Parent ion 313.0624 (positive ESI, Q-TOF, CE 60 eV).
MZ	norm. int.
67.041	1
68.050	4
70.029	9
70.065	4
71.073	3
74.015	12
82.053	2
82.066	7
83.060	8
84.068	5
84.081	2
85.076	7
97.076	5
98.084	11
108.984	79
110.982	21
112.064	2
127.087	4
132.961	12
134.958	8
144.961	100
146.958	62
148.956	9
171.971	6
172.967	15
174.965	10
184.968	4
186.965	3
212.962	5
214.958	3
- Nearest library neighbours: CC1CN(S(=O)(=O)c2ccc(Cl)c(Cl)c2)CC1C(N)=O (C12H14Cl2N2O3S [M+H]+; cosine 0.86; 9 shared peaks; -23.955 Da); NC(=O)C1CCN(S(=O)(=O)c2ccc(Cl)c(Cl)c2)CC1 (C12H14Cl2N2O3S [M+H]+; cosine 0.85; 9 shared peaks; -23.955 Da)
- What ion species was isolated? [M+H]+
- Monoisotopic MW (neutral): 312.0545
- Write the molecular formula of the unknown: C13H14Cl2N4O
- Interpreted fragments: 144.961 C6H3Cl2+, 108.984 C6H2Cl+, 74.015 C6H2+
- Which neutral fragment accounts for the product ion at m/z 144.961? C7H12N4O
- Enter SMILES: CN1CCN(c2nc(-c3cc(Cl)cc(Cl)c3)no2)CC1
